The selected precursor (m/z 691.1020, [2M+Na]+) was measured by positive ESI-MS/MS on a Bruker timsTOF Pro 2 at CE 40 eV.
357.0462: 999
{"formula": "C14H14N4O2S2", "rdbe": "10"}
